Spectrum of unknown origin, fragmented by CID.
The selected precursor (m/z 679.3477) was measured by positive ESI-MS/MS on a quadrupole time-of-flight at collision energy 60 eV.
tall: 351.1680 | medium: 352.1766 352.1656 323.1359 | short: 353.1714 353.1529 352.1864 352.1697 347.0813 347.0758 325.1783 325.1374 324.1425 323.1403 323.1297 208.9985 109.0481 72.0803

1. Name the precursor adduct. [2M+Na]+
2. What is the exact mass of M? 328.1787
3. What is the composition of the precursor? C38H48N4NaO6+
4. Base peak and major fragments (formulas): 351.1680 C19H24N2NaO3+; 323.1359 C17H20N2NaO3+; 72.0803 C4H10N+
5. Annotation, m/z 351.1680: C19H24N2NaO3+
6. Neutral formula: C19H24N2O3
7. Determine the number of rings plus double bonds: 9
8. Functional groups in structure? amide, alcohol, benzene ring, pyrrolidine
9. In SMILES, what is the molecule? CC(=O)N1CC(O)CC1C(=O)N1Cc2ccccc2C2(CCC2)C1
